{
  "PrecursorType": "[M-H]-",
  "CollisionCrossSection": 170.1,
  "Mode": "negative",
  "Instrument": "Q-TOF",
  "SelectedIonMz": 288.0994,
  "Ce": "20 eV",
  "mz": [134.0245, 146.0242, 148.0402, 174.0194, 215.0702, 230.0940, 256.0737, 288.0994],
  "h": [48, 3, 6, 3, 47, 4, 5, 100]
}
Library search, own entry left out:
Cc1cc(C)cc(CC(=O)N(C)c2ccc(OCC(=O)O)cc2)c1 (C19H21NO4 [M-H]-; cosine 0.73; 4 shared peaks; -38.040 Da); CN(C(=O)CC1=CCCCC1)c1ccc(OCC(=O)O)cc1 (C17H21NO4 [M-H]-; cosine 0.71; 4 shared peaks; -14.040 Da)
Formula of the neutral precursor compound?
C14H15N3O4
Give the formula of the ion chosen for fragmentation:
C14H14N3O4-
Product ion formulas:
256.0737 C13H10N3O3-; 230.0940 C12H12N3O2-; 174.0194 C9H4NO3-; 148.0402 C8H6NO2-; 146.0242 C8H4NO2-; 134.0245 C7H4NO2-
Mass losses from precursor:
CH4O (methanol) to 256.0737
Structure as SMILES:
COC(=O)COc1cccc(NC(=O)Cn2cccn2)c1
